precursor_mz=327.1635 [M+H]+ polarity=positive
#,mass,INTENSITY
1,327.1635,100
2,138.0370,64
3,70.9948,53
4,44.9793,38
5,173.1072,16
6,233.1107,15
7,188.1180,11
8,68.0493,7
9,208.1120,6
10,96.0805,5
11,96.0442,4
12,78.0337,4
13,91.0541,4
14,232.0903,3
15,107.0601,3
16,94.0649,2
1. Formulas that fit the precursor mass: C10H18N10O3 (-0.3 ppm), C18H22N4S (-0.9 ppm), C12H21F3N4O3 (-1.1 ppm), C15H23FN4OS (-4.4 ppm); 18 CHNOPSFCl formulas within 5 ppm
2. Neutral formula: C18H22N4S
3. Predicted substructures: tertiary amine, pyridine, pyrrolidine, thiazole
4. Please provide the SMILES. c1ccc(N2CC3CCN(Cc4csc(C5CC5)n4)C3C2)nc1
5. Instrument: Orbitrap ID-X, MSn scans merged into one pseudo-MS2
6. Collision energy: stepped or merged NCE 20/40/45/60
